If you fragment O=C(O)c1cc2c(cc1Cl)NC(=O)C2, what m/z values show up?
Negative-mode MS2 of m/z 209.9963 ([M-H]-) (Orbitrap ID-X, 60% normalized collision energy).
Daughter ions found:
big peaks, 30-100%: 130.0294 | mid-size peaks, 5-30%: 41.9981,166.0058
